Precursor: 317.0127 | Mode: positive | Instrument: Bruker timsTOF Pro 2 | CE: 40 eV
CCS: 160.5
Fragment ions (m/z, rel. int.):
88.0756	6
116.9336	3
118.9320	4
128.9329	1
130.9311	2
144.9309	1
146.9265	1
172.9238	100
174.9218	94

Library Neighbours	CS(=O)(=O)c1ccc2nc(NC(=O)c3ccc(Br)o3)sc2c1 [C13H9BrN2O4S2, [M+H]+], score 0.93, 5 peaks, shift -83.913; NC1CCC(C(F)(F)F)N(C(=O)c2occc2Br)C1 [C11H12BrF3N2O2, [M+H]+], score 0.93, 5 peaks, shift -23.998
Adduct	[M+H]+
Formula	C11H13BrN2O4
Smiles	COCCN1CN(C(=O)c2occc2Br)CC1=O
